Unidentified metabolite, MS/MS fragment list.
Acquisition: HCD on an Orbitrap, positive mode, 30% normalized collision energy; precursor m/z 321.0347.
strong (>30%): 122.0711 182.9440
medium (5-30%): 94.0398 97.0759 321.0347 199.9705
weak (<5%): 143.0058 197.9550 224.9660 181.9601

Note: [M+H]+ assumed; M = 321.0347 - 1.0073 = 320.0274 Da.
Elemental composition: C13H13BrN4O, +0.5 ppm, RDBE 9.
Going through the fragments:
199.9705 C7H7BrNO+, loss of C6H7N3
197.9550 C7H5BrNO+, loss of C6H9N3
182.9440 C7H4BrO+, loss of C6H10N4
122.0711 C6H8N3+, loss of C7H6BrNO
97.0759 C5H9N2+, loss of C8H5BrN2O
94.0398 C4H4N3+, loss of C9H10BrNO
Rough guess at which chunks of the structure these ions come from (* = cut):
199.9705 *NC(=O)c1ccc(Br)cc1
197.9550 *NC(=O)c1ccc(Br)cc1
182.9440 *C(=O)c1ccc(Br)cc1
122.0711 *N=Cc1cnn(CC)c1
Verdict: CCn1cc(C=NNC(=O)c2ccc(Br)cc2)cn1 (formula C13H13BrN4O).
